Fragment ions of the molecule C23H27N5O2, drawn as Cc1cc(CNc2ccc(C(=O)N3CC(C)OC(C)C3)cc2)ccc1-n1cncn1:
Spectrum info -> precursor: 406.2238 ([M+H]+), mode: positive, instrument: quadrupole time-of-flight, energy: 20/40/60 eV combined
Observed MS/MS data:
m/z | Relative
----- | -----
91.055 | 33
117.058 | 29
118.066 | 216
145.077 | 127
172.088 | 432
291.125 | 1000
406.224 | 172
Ion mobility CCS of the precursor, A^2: 197.4
